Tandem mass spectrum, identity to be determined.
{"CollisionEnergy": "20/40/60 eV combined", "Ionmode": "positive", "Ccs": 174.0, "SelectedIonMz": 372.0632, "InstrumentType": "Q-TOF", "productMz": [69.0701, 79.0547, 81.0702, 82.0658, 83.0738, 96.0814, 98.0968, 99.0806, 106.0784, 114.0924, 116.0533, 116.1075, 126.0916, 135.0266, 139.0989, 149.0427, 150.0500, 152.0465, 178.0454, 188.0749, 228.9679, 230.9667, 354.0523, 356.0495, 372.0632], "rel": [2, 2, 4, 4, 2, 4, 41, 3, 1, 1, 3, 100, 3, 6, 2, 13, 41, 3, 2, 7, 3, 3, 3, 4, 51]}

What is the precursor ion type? [M+H]+
Enter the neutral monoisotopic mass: 371.0555
Annotated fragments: 188.0749 C8H14NO2S+, 150.0500 C9H10S+, 149.0427 C9H9S+, 116.1075 C6H14NO+, 98.0968 C6H12N+
What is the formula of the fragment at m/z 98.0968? C6H12N+
Based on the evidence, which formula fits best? C16H22BrNO2S
Predicted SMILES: Cc1cc(SCC(=O)N2CCC(C)C2CO)c(C)cc1Br
